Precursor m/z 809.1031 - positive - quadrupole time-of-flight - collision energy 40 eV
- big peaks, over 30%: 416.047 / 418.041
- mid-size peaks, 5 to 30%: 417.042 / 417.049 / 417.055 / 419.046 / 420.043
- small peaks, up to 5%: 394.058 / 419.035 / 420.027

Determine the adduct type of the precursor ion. [2M+Na]+
Predicted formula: C17H14Cl2FN5O
